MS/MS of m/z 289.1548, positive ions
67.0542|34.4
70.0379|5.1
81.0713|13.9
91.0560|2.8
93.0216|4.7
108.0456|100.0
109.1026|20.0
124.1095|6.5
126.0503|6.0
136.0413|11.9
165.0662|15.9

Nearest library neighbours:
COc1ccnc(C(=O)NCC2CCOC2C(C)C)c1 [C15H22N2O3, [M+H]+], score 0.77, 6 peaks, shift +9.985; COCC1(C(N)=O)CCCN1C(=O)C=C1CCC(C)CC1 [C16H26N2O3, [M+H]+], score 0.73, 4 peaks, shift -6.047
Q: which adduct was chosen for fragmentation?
[M+H-H2O]+
Formulas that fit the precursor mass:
C16H22N2O4 (+0.4 ppm), C14H24F2N2OS (+1.1 ppm), C9H19FN8O3 (+5.5 ppm); 25 CHNOPSFCl formulas within 10 ppm
Assigned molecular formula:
C16H22N2O4
Main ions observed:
165.0662 C8H9N2O2+, 109.1026 C8H13+, 108.0456 C6H6NO+, 81.0713 C6H9+, 67.0542 C5H7+
IHD?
7
Does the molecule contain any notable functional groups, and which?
carboxylic acid, amide, methoxy, pyridine
Predicted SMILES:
COc1ccnc(C(=O)NCC(C(=O)O)C2CCCCC2)c1
MS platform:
Bruker timsTOF Pro 2
Collision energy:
40 eV
Collision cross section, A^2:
169.9
